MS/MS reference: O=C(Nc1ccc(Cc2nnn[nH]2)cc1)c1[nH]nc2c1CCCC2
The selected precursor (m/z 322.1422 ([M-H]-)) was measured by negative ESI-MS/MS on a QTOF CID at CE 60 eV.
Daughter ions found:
above 30% of base peak: 121.0775, 146.0726, 157.0419
5-30%: 93.0447, 251.1079, 119.0623, 174.0786
CCS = 191.8
